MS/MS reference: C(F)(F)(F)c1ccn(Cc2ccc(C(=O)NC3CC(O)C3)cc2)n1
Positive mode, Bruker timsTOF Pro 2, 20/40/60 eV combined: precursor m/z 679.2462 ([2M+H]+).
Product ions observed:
132.081,10
134.061,14
340.127,100
CCS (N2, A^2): 240.5
